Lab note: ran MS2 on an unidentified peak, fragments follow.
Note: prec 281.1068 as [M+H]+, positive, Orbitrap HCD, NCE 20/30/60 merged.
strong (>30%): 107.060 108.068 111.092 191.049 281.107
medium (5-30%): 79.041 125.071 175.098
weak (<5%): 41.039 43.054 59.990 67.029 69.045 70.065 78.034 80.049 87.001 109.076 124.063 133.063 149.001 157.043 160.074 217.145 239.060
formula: C12H16N4O2S
smiles: c1(S(=O)(=O)N(C)c2cccnc2)cn(C(C)C)cn1
